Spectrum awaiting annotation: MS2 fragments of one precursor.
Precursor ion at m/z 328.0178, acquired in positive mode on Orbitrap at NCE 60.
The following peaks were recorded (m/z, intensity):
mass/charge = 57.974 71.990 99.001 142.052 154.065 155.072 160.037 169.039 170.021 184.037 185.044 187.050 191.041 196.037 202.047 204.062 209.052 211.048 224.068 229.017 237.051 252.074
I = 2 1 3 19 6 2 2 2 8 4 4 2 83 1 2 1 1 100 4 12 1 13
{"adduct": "[M+H]+", "formula": "C13H8F3N3S2", "smiles": "Cc1nnc(Sc2ccnc3cc(C(F)(F)F)ccc23)s1"}
